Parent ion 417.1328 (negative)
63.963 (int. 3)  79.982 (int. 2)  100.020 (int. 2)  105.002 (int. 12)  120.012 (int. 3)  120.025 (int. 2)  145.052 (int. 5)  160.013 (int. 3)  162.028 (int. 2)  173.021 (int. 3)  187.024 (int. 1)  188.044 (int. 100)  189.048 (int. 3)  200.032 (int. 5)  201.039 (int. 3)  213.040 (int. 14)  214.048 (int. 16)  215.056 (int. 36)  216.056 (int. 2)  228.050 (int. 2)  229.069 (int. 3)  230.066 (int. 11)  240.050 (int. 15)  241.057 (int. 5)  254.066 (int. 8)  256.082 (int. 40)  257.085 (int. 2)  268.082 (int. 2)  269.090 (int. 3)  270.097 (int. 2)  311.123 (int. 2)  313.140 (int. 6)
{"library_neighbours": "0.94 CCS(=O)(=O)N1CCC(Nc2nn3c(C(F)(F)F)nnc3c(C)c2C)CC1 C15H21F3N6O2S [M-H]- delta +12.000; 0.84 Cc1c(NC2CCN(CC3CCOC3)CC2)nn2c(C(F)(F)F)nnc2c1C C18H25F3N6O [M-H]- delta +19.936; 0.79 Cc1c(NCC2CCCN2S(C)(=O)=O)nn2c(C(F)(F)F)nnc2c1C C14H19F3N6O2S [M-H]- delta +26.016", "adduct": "[M-H]-", "neutral_mass": "418.1399", "formula": "C16H21F3N6O2S", "fragments": "256.082 C10H9F3N5-; 240.050 C9H5F3N5-; 215.056 C8H6F3N4-", "groups": "sulfonamide; piperidine; trifluoromethyl", "smiles": "FC(F)(F)c1nnc2c(C)c(C)c(NC3CCN(S(=O)(=O)C4CC4)CC3)nn12", "instrument": "Bruker timsTOF Pro 2", "collision_energy": "60 eV", "ccs": "193.6"}
